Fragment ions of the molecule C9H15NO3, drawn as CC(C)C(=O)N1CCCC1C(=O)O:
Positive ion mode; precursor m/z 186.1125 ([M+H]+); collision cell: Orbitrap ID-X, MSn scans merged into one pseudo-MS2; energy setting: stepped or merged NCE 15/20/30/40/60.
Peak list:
186.113[0.075];
140.107[0.110];
116.070[1.000];
71.049[0.054];
70.065[0.944];
43.054[0.148];
41.038[0.143]
